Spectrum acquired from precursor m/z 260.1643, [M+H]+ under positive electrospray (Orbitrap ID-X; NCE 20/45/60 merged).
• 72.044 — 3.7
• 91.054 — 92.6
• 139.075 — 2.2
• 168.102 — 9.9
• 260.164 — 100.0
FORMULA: C16H21NO2
NEUTRAL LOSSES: C7H8 (toluene) to 168.102
SMILES: c1ccc(CN2CC3CCC(C2)C32OCCO2)cc1
